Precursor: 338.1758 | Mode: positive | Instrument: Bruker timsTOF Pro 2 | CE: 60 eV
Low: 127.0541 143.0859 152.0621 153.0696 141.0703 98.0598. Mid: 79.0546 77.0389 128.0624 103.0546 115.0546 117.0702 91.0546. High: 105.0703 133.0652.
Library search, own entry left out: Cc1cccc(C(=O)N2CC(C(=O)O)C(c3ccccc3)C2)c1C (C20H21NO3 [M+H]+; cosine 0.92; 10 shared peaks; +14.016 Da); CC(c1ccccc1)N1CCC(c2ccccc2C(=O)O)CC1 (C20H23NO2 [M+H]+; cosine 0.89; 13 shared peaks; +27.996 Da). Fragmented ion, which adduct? [M+H]+. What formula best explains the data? C21H23NO3. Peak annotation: 133.0652 C9H9O+; 105.0703 C8H9+; 79.0546 C6H7+. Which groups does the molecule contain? carboxylic acid, amide, benzene ring, piperidine. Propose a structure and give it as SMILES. Cc1ccc(C(=O)N2CCC(c3ccccc3C(=O)O)CC2)cc1C.
